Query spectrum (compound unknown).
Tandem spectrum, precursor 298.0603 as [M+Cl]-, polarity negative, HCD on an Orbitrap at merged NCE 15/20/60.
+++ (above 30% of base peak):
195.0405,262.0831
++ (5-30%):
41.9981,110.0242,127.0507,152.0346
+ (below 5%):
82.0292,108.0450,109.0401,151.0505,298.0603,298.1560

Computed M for [M+Cl]-: 298.0603 - 34.9694 = 263.0909
For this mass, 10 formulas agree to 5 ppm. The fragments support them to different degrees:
C12H13N3O4 +1.1 ppm, 100%
C10H15F2N3OS +1.9 ppm, 80%
C9H14FN3O5 -3.2 ppm, 77%
C7H14ClN7O2 +4.4 ppm, 100%
Equal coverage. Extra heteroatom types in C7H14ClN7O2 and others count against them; C12H13N3O4 stands (+1.1 ppm, RDBE 8).
How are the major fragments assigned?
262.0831 C12H12N3O4-, loss of hydrogen chloride (ClH)
127.0507 C5H7N2O2-, loss of C7H6ClNO2
110.0242 C5H4NO2-, loss of C7H9ClN2O2
109.0401 C5H5N2O-, loss of C7H8ClNO3
41.9981 CNO-, loss of C11H13ClN2O3; cyanate
Fragment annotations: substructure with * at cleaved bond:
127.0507 *NC1CCC(=O)NC1=O
110.0242 *C1CCC(=O)NC1=O
With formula C12H13N3O4, the structure that explains the spectrum is c1onc(C2CC2)c1C(=O)NC1CCC(=O)NC1=O.
